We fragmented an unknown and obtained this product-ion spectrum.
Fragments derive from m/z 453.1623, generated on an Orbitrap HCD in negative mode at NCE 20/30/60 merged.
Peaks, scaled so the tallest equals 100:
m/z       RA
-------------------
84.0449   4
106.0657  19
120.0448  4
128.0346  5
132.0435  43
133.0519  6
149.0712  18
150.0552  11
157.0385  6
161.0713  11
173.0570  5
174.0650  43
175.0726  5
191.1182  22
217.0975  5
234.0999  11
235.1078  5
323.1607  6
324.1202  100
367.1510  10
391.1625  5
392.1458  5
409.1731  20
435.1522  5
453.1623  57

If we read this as [M-H]-, the neutral should be 453.1623 + 1.0073 = 454.1696 Da.
Entry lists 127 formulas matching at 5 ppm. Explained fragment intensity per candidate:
C19H25F2N6O3P +0.4 ppm, 93%
C14H31N8O3PS2 -0.5 ppm, 97%
C13H27N8O8P +1.4 ppm, 91%
C20H22N8O5 -3.8 ppm, 100%
Top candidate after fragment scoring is C20H22N8O5 at -3.8 ppm with RDBE 14.
Peak-by-peak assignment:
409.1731 C19H21N8O3-, loss of carbon dioxide (CO2)
191.1182 C11H15N2O-, loss of C9H6N6O4
161.0713 C9H9N2O-, loss of C11H12N6O4
150.0552 C8H8NO2-, loss of C12H13N7O3
149.0712 C8H9N2O-, loss of C12H12N6O4
128.0346 C5H6NO3-, loss of C15H15N7O2
106.0657 C7H8N-, loss of C13H13N7O5
Explained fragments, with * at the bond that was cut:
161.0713 *CN(C)c1ccc(C(=O)N*)cc1
149.0712 *NC(=O)c1ccc(N(*)C)cc1
106.0657 *c1ccc(N(*)C)cc1
Chemotaxonomic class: Carboxylic acids and derivatives / Amino acids, peptides, and analogues
We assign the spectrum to methotrexate, formula C20H22N8O5, SMILES CN(Cc1cnc2nc(N)nc(N)c2n1)c1ccc(C(=O)NC(CCC(=O)O)C(=O)O)cc1.
